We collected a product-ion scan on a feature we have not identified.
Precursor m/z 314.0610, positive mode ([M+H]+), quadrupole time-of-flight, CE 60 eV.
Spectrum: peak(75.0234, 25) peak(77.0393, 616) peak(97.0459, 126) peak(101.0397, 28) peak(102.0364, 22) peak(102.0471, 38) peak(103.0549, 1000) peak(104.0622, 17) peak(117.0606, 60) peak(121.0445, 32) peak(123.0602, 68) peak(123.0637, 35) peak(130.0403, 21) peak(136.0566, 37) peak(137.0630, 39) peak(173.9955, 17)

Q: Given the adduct [M+H]+, what is the neutral mass? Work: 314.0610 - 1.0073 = 313.0537 Da.
Of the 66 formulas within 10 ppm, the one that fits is C12H12FN3O4S (+1.5 ppm, RDBE 8).
The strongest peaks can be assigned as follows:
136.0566 C8H7FN+, loss of C4H6N2O4S
123.0602 C8H8F+, loss of C4H5N3O4S
121.0445 C8H6F+, loss of C4H7N3O4S
97.0459 C6H6F+, loss of C6H7N3O4S
Cleaved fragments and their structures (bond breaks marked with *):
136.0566 *NCCc1ccccc1F
123.0602 *CCc1ccccc1F
121.0445 *CCc1ccccc1F
97.0459 *c1ccccc1F
The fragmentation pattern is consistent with O=C(O)c1cn[nH]c1S(=O)(=O)NCCc1ccccc1F, formula C12H12FN3O4S.
